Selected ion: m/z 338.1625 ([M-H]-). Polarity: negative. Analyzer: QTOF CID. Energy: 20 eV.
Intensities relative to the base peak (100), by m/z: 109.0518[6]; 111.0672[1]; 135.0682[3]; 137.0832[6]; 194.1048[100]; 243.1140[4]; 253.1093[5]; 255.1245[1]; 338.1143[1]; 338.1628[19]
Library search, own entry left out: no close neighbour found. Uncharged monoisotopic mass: 339.1695. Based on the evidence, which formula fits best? C18H21N5O2. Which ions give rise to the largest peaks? 253.1093 C14H13N4O-; 243.1140 C14H15N2O2-; 194.1048 C8H12N5O-; 137.0832 C6H9N4-; 109.0518 C4H5N4-. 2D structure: CNC(=O)C1Cn2c(C)nnc2CN1Cc1c(C)oc2ccccc12.
